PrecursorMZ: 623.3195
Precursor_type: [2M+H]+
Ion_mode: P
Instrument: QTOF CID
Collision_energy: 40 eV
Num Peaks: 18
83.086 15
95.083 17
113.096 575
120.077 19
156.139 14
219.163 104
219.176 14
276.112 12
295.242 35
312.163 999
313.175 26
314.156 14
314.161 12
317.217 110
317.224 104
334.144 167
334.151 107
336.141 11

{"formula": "C16H25NO3S", "groups": "sulfone, aniline nitrogen, benzene ring", "smiles": "CCS(=O)(=O)c1ccc(N(C)CCC2CCOCC2)cc1"}
